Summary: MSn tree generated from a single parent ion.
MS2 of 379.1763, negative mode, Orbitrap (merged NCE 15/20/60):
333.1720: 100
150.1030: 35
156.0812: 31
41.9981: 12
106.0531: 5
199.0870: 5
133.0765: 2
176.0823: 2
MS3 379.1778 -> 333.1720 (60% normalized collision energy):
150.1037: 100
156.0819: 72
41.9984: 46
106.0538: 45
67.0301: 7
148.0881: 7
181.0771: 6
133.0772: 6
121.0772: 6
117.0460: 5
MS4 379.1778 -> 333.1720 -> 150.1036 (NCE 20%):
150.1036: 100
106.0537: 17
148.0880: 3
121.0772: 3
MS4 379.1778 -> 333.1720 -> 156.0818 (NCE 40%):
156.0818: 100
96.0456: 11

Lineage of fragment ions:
C21H23N4O3- -(CH2O2)-> C20H21N4O- -(C12H9NO)-> C8H12N3-
C21H23N4O3- -(CH2O2)-> C20H21N4O- -(C9H11N3O)-> C11H10N-
How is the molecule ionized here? [M+HCOO]-. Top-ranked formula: C20H22N4O. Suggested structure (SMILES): c1cnc(C2CCCCN2C(=O)c2ccc(Cc3ccccc3)[nH]2)[nH]1.
